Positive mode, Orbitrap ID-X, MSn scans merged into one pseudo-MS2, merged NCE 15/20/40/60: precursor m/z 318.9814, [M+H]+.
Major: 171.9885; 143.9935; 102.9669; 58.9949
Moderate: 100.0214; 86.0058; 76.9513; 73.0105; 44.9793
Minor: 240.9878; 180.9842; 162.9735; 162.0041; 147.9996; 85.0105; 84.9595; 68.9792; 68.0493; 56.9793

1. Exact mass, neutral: 317.9737
2. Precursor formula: C9H11N4OS4+
3. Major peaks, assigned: 171.9885 C6H6NOS2+, 143.9935 C5H6NS2+, 58.9949 C2H3S+
4. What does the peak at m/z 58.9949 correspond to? C2H3S+
5. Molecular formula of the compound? C9H10N4OS4
6. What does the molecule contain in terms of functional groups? amide; thioether; thiazole
7. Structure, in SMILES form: CSc1nnc(NC(=O)CSc2nc(C)cs2)s1
